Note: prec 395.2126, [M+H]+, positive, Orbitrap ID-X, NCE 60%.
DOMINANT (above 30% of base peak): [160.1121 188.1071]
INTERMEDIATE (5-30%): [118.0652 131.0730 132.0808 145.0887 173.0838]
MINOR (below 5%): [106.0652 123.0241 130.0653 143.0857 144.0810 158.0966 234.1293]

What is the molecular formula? C24H27FN2O2
Determine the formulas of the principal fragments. 188.1071 C12H14NO+, 173.0838 C11H11NO+, 160.1121 C11H14N+, 145.0887 C10H11N+, 118.0652 C8H8N+
Assigned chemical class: Organooxygen compounds / Carbonyl compounds
Please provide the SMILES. C1CN(CCN2C(=O)C(C)(C)c3ccccc32)CCC1C(=O)c1ccc(F)cc1
